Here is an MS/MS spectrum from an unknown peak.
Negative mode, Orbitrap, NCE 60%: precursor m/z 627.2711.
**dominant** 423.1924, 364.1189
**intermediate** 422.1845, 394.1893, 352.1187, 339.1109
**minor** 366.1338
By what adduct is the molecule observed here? [M+Cl]-. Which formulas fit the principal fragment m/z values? 423.1924 C25H23N6O-, 364.1189 C22H14N5O-, 352.1187 C21H14N5O-. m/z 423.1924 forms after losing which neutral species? C7H13ClN4O. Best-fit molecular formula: C32H36N10O2. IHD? 20. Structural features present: amide; tertiary amine; aniline nitrogen; benzene ring; piperazine; imidazole. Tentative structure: c1cc2nc(-c3ccc4nc(-c5cccc(OCCCC(=O)NCCCN=[N+]=[N-])c5)[nH]c4c3)[nH]c2cc1N1CCN(C)CC1. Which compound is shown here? Targapremir-210.
